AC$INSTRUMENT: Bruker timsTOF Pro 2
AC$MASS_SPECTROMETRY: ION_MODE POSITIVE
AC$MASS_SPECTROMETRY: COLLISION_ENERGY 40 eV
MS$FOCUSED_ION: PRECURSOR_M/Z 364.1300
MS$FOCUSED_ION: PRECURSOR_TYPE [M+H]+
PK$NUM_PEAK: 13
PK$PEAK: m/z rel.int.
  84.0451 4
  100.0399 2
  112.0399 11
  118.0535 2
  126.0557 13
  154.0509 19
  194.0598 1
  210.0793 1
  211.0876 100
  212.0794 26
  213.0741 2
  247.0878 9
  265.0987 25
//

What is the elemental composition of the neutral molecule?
C20H17N3O4
SMILES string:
O=C(CCN1C(=O)CCC1=O)Nc1ccc(-c2nc3ccccc3o2)cc1
Title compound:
N-[4-(1,3-benzoxazol-2-yl)phenyl]-3-(2,5-dioxopyrrolidin-1-yl)propanamide
